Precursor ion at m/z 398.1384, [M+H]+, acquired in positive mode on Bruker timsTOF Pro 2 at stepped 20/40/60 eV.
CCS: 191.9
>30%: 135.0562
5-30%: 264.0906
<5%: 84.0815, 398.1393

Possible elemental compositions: C20H20ClN5O2 (+1.4 ppm), C11H24F4N5O2PS (-3.3 ppm), C16H28ClNO6S (-3.7 ppm), C12H23F4N3O5S (+4.2 ppm), C15H28ClF4NS2 (+5.9 ppm); 138 CHNOPSFCl formulas within 10 ppm
Molecular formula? C20H20ClN5O2
Molecule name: 3-[3-(4-chlorophenyl)-1,2,4-oxadiazol-5-yl]-N-(2-methylpyridin-4-yl)piperidine-1-carboxamide
Report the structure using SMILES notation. c1(-c2ccc(Cl)cc2)noc(C2CCCN(C(=O)Nc3ccnc(C)c3)C2)n1
